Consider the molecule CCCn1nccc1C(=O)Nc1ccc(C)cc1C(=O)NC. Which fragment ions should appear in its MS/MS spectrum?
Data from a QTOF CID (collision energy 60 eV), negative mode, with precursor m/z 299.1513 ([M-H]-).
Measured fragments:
65.015=11
67.031=100
82.067=86
132.046=26
189.066=5
189.071=3
Collision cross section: 175.1
